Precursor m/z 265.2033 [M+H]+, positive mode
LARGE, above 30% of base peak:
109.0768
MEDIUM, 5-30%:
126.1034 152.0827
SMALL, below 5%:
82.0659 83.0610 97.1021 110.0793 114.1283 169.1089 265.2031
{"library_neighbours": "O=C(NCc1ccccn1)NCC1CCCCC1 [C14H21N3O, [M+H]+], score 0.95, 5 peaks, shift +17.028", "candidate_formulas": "C11H25FN4O2 (-0.5 ppm), C13H29ClN2O (-3.1 ppm), C14H24N4O (+3.8 ppm), C13H28O5 (+8.9 ppm); 7 CHNOPSFCl formulas within 10 ppm", "formula": "C14H24N4O", "fragments": "169.1089 C7H13N4O+, 152.0827 C7H10N3O+, 126.1034 C6H12N3+, 114.1283 C7H16N+, 109.0768 C6H9N2+", "smiles": "N(CCc1cnn(C)c1)C(=O)NC1CCCCCC1", "instrument": "Bruker timsTOF Pro 2", "collision_energy": "20/40/60 eV combined"}
